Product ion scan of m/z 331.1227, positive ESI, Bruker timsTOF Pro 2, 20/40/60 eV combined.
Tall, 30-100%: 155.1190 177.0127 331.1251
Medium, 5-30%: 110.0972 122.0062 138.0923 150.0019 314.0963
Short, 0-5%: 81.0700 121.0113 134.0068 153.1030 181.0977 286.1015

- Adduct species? [M+H]+
- Propose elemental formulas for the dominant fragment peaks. 314.0963 C16H16N3O2S+; 286.1015 C15H16N3OS+; 177.0127 C8H5N2OS+; 155.1190 C8H15N2O+; 153.1030 C8H13N2O+; 138.0923 C8H12NO+; 110.0972 C7H12N+
- Provide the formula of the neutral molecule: C16H18N4O2S
- Rings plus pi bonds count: 10
- Best-matching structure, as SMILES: NC(=O)C12CCCC1CN(C(=O)c1c[nH]nc1-c1ccsc1)C2
